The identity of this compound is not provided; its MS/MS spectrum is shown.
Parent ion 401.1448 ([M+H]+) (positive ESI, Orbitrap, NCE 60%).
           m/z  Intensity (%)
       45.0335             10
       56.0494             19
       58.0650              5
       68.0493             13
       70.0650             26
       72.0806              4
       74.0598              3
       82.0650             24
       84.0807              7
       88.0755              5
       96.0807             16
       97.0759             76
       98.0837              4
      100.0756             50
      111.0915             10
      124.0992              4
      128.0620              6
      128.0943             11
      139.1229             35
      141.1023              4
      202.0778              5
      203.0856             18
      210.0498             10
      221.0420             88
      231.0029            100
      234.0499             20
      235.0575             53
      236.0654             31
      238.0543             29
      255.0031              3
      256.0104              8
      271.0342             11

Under [M+H]+, neutral M equals 401.1448 - 1.0073 = 400.1375 Da.
80 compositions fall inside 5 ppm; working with C22H25ClN2OS (-0.2 ppm; RDBE 11).
Main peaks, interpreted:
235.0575 C16H11S+, loss of C6H15ClN2O
231.0029 C13H8ClS+, loss of C9H18N2O
221.0420 C15H9S+, loss of C7H17ClN2O
100.0756 C5H10NO+, loss of C17H16ClNS
97.0759 C5H9N2+, loss of C17H17ClOS
Candidate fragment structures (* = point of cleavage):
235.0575 *CCC=C1c2ccccc2Sc2ccc(*)cc21
221.0420 *CC=C1c2ccccc2Sc2ccc(*)cc21
Thus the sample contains Zuclopenthixol (C22H25ClN2OS), drawn as OCCN1CCN(CCC=C2c3ccccc3Sc3ccc(Cl)cc32)CC1.
Isomers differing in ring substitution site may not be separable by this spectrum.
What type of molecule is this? Organoheterocyclic compounds > Benzothiopyrans > 1-benzothiopyrans
